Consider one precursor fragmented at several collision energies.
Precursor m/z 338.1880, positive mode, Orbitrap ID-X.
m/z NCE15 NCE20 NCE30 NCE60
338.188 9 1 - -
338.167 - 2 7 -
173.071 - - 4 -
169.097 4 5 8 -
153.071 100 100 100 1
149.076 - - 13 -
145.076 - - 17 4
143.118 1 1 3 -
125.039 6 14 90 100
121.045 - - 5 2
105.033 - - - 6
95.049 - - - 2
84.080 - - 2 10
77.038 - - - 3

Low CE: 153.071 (C9H10FO+) most intense. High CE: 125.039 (C7H6FO+) most intense.
Adduct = [M+H]+
Fragments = 153.071 C9H10FO+, 145.076 C9H9N2+, 125.039 C7H6FO+
Formula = C17H24FN3O3
Smiles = CCOc1ccc(CNC(=O)N2CCCC(C(=O)NC)C2)cc1F
